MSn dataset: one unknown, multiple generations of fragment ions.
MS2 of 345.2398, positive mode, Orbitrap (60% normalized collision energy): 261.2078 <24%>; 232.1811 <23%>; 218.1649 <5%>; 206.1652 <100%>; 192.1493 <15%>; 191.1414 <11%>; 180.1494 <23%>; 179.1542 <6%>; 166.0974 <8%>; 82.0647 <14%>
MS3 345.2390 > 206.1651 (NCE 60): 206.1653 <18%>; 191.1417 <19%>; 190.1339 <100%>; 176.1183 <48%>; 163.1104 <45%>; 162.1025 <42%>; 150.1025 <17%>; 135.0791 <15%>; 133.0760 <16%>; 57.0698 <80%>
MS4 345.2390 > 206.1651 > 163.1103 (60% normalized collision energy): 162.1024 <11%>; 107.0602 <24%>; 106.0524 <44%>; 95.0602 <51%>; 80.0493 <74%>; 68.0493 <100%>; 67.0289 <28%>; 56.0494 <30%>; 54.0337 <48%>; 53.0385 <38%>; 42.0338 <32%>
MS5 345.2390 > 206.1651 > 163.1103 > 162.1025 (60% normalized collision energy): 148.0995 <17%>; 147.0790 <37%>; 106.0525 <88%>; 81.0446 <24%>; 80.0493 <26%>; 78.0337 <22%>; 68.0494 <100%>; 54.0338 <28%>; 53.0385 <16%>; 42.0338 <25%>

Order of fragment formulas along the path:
C18H29N6O+ -(C6H9N3O)-> C12H20N3+ -(C3H7)-> C9H13N3+ -(H)-> C9H12N3+
ADDUCT: [M+H]+
FORMULA: C18H28N6O
SMILES: CCc1cc(N2CCN(Cc3nnc(C)o3)CC2)nc(C(C)(C)C)n1
